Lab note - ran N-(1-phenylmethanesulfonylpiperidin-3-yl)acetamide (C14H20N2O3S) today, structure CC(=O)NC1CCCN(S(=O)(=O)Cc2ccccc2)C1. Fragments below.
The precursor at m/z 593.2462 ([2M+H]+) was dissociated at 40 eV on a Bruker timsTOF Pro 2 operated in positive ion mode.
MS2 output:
91.054 8
125.107 3
141.100 2
171.092 22
174.128 13
233.165 100
297.127 16
CCS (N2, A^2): 237.3
